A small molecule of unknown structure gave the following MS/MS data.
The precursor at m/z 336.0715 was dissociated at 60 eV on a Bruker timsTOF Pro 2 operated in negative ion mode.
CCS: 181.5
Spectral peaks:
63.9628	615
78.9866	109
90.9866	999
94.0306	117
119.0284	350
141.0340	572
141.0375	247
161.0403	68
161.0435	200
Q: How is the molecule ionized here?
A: [M-H]-
Q: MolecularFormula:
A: C16H16FNO4S
Q: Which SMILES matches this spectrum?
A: O=C(NCC1CCS(=O)(=O)C1)c1ccc(-c2ccc(F)cc2)o1
